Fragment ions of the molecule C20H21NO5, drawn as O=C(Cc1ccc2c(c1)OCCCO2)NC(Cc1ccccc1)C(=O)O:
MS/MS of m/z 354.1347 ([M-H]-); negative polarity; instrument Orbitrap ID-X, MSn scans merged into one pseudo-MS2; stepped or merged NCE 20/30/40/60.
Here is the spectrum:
30-100%: 164.0708 [C9H10NO2-] 147.0446 [C9H7O2-] | 5-30%: 72.0087 [C2H2NO2-] 103.0550 [C8H7-] 354.1327 [C20H20NO5-] | 0-5%: 91.0549 [C7H7-]
